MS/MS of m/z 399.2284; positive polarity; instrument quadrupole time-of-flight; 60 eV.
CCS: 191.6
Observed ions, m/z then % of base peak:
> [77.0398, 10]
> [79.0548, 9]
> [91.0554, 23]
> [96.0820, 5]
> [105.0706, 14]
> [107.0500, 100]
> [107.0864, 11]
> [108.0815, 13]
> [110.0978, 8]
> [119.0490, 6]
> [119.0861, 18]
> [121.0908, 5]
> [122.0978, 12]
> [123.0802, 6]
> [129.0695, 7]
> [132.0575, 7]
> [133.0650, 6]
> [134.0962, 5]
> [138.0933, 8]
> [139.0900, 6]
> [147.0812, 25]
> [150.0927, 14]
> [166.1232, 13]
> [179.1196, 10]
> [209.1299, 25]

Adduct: [M+H]+
Formula: C23H30N2O4
Smiles: CC(=O)N1CC2(CCN(C(=O)C3(Cc4ccc(O)cc4)CC3)CC2)C2COCC21
